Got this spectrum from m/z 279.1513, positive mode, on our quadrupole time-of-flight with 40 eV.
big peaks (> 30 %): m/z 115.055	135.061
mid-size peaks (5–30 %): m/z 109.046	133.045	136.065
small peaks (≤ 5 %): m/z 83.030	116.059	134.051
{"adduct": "[M+H]+", "formula": "C15H19FN2O2", "name": "(2R,3S)-4-[3-(4-fluorophenyl)prop-2-en-1-yl]-2-methylmorpholine-3-carboxamide", "smiles": "C1(C(N)=O)C(C)OCCN1CC=Cc1ccc(F)cc1"}
